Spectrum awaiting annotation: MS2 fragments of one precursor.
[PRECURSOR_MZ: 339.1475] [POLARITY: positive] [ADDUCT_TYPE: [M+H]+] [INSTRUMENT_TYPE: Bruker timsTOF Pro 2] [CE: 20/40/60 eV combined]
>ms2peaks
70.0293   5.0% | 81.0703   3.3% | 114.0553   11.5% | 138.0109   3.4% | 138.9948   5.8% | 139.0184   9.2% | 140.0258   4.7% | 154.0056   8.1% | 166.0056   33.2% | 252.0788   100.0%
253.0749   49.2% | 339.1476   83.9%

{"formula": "C17H23ClN2O3", "groups": "amide, aniline nitrogen, benzene ring, morpholine, aryl chloride", "smiles": "O=C(c1ccc(NCCC2CCCO2)cc1Cl)N1CCOCC1"}
